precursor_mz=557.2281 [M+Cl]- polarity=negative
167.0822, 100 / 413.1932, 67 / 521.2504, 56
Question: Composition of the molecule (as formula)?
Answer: C27H34N6O5
Question: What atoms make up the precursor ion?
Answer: C27H34ClN6O5-
Question: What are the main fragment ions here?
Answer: 521.2504 C27H33N6O5-, 413.1932 C20H25N6O4-
Question: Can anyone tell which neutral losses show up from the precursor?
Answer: ClH (hydrogen chloride) to 521.2504
Question: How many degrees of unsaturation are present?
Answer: 14
Question: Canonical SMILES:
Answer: c1ccc(COC(=O)N2CCN(c3nc(N)c4cc(OC)c(OC)cc4n3)CC2C(=O)NC(C)(C)C)cc1
Question: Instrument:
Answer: Orbitrap ID-X
Question: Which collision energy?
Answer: stepped or merged NCE 15/20/60
